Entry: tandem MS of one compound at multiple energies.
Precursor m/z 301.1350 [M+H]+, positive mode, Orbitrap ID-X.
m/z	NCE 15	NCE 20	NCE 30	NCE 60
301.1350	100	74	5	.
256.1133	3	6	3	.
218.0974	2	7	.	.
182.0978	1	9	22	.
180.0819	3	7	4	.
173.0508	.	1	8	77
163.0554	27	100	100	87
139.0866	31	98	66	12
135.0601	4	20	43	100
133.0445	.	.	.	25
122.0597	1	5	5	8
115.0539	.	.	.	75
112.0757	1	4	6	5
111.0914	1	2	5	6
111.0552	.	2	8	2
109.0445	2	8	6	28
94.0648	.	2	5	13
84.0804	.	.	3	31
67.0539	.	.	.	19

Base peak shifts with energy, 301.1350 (C17H18FN2O2+) first, then 135.0601 (C9H8F+) at the top of the ramp.
FRAGMENTS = 163.0554 C10H8FO+, 139.0866 C7H11N2O+, 135.0601 C9H8F+, 133.0445 C9H6F+, 115.0539 C9H7+, 109.0445 C7H6F+, 94.0648 C6H8N+
FORMULA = C17H17FN2O2
NAME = 2-(4-fluorophenyl)-N-(4,5,6,7-tetrahydro-1,2-benzoxazol-3-yl)cyclopropane-1-carboxamide
SMILES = C1C(C(=O)Nc2noc3c2CCCC3)C1c1ccc(F)cc1
